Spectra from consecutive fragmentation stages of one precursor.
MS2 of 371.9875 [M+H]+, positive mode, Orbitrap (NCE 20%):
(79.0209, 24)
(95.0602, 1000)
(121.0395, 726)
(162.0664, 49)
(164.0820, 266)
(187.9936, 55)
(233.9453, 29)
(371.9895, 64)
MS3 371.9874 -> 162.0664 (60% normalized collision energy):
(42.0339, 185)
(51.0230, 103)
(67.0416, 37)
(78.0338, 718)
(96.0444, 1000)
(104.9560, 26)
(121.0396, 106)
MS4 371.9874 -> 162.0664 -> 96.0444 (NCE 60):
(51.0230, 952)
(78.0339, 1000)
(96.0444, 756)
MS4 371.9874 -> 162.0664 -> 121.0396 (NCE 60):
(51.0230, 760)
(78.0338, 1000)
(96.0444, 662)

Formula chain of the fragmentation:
C13H11ClN3O4S2+ -(C5H3ClO3S2)-> C8H8N3O+ -(C2H3N)-> C6H5N2O+
Formula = C13H10ClN3O4S2
Class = Carboxylic acids and derivatives / Amino acids, peptides, and analogues
Smiles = CN1C(C(=O)Nc2ccccn2)=C(O)c2sc(Cl)cc2S1(=O)=O
Name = Lornoxicam
